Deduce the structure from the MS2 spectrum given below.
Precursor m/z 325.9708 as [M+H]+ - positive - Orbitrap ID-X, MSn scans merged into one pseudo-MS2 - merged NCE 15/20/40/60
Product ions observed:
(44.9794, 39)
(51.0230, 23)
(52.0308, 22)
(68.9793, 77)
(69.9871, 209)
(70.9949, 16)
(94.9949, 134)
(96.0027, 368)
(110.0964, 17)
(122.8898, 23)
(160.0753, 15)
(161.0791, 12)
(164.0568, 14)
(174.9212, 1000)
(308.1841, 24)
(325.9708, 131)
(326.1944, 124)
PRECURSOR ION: C10H9BrN5OS+
FORMULA: C10H8BrN5OS
GROUPS: thiophene; imidazole; pyrimidine; aryl bromide
SMILES: n1c(N)nc(OCc2cc(Br)cs2)c2[nH]cnc12
NAME: Lomeguatrib
